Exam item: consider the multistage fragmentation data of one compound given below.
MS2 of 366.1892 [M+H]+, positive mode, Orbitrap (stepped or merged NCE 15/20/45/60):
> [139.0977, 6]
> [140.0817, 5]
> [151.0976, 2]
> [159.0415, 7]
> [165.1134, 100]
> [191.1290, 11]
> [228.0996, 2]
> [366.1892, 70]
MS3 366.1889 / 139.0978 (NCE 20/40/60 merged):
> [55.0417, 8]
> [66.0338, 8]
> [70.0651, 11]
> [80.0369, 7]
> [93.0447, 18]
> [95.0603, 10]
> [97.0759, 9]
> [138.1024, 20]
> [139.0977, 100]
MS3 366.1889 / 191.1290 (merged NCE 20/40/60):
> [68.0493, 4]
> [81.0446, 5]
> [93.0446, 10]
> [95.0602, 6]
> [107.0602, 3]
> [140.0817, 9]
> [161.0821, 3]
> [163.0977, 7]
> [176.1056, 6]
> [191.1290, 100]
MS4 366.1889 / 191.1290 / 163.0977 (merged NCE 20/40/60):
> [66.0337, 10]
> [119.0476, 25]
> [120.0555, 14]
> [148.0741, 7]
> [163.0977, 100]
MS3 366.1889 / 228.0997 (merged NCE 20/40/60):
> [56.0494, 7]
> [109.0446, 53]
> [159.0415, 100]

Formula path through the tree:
C18H23F3N5+, minus C12H12F3N gives C6H11N4+
C18H23F3N5+, minus C8H8F3N gives C10H15N4+, minus C2H4 gives C8H11N4+
C18H23F3N5+, minus C6H10N4 gives C12H13F3N+
- Give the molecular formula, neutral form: C18H22F3N5
- SMILES: CN(C)c1ccnc(N2CCN(Cc3ccccc3C(F)(F)F)CC2)n1
